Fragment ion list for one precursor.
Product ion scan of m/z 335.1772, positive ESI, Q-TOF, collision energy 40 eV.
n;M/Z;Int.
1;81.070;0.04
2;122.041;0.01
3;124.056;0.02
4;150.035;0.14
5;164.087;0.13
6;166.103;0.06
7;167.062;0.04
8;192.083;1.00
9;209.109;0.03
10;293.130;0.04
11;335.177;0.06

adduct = [M+H]+
formula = C18H23FN2O3
name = 4-[3-fluoro-4-(pyrrolidin-1-yl)benzamido]cyclohexane-1-carboxylic acid
smiles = O=C(NC1CCC(C(=O)O)CC1)c1ccc(N2CCCC2)c(F)c1
